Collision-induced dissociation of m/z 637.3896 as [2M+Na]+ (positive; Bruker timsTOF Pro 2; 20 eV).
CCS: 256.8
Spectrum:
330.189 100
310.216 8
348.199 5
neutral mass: 307.2008
formula: C15H25N5O2
